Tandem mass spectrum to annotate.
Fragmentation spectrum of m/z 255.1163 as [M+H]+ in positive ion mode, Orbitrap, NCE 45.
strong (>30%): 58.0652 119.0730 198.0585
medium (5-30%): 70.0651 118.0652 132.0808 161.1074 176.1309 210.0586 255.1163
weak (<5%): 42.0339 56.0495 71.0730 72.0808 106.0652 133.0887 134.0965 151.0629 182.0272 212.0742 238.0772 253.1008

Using [M+H]+, the arithmetic 255.1163 - 1.0073 gives 254.1090 Da for M.
Mass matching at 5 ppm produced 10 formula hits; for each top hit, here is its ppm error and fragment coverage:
C12H18N2O2S +0.5 ppm, 100%
C10H12F2N6 -0.5 ppm, 96%
C7H13F3N6O -5.0 ppm, 75%
Anyone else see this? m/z 176.1309 fits C11H16N2+ from C12H18N2O2S but nothing from C10H12F2N6.
Highest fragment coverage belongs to C12H18N2O2S, which deviates by +0.5 ppm and has RDBE 5.
Fragments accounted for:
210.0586 C10H12NO2S+, loss of C2H7N
198.0585 C9H12NO2S+, loss of C3H7N
176.1309 C11H16N2+, loss of CH3O2S
161.1074 C10H13N2+, loss of C2H6O2S
132.0808 C9H10N+, loss of C3H9NO2S
119.0730 C8H9N+, loss of C4H10NO2S
118.0652 C8H8N+, loss of C4H11NO2S
70.0651 C4H8N+, loss of C8H11NO2S
58.0652 C3H8N+, loss of C9H11NO2S
Which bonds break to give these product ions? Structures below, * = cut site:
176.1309 *c1ccc(N2CCN(C)CC2)cc1
161.1074 *c1ccc(N2CCN(*)CC2)cc1
Identified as S(C)(=O)(=O)c1ccc(N2CCN(C)CC2)cc1 (molecular formula C12H18N2O2S).
